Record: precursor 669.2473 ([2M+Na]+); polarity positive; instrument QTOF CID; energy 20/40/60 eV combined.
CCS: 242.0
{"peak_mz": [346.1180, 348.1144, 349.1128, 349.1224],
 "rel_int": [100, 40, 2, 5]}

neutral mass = 323.1288
formula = C17H22ClNO3
